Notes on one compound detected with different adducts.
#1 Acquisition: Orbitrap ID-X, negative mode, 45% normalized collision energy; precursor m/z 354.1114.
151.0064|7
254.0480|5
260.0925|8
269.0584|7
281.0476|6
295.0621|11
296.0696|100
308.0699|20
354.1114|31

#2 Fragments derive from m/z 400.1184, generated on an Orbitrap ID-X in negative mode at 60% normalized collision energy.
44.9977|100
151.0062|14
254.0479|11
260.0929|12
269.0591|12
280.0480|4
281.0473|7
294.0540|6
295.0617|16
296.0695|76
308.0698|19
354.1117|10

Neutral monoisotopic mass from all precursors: 355.1187 from 354.1114 as [M-H]-; 355.1202 from 400.1184 as [M+HCOO]-.
1. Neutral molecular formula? C18H18ClN5O
2. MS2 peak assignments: from the [M+HCOO]- precursor, 354.1117 C18H17ClN5O-, 308.0698 C16H11ClN5-, 296.0695 C15H11ClN5-, 294.0540 C15H9ClN5-
3. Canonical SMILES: c1cc(Cl)cc(Nc2nccc(-c3ccnc(NCCCO)c3)n2)c1
